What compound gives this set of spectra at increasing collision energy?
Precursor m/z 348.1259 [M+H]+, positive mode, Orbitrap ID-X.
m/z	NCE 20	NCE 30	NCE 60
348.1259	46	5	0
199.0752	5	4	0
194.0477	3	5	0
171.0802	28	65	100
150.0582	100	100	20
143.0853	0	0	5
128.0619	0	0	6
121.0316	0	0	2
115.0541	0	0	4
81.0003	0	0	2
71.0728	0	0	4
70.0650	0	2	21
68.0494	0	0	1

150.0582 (C5H12NO2S+) is most intense at low collision energy but is overtaken by 171.0802 (C12H11O+) at high collision energy.
- What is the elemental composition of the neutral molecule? C18H21NO4S
- Structure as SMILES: CS(=O)(=O)C1CCN(C(=O)Cc2coc3cc4c(cc23)CCC4)C1
